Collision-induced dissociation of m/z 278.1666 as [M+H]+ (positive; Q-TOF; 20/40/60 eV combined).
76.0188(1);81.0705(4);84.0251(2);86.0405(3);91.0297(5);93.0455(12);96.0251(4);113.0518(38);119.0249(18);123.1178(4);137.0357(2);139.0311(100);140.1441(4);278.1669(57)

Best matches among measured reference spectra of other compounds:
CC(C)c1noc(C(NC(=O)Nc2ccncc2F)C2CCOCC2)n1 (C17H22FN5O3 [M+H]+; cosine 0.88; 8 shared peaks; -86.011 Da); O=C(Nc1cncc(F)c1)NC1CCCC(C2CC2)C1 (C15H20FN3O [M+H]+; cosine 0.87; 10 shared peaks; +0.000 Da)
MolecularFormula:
C15H20FN3O
Looking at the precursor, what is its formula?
C15H21FN3O+
Resolved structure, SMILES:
O=C(Nc1ccc(F)nc1)NC1CCCC(C2CC2)C1
